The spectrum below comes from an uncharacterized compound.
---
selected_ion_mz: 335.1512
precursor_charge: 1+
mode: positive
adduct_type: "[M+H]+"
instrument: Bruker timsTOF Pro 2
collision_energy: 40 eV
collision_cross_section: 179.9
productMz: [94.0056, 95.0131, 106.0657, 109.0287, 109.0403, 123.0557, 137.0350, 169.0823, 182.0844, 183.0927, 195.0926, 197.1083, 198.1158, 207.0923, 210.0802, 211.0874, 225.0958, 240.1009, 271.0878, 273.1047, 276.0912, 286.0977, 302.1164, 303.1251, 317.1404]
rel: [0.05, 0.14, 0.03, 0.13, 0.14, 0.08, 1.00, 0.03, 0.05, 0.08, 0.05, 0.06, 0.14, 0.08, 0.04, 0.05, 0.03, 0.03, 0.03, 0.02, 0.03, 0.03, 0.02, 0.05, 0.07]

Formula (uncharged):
C19H18N4O2
Predicted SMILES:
N(C)(c1ccccc1)c1ccccc1NC(=O)c1ccc(=O)n(C)n1
